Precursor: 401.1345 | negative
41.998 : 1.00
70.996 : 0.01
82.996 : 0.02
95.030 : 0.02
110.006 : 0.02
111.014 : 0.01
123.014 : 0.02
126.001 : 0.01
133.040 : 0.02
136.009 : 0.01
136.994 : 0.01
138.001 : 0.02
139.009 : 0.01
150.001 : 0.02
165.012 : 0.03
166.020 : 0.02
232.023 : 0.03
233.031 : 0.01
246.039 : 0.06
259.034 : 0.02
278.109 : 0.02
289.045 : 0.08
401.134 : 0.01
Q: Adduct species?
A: [M-H]-
Q: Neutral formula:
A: C21H23FN2O3S
Q: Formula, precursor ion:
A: C21H22FN2O3S-
Q: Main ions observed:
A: 289.045 C14H10FN2O2S-, 41.998 CNO-
Q: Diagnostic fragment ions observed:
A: 41.998 = cyanate
Q: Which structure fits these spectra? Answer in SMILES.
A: Cc1cc(NC(=O)c2cccc(F)c2)sc1C(=O)N1CC(C2CCOCC2)C1
Q: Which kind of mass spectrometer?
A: Orbitrap ID-X
Q: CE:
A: NCE 60%
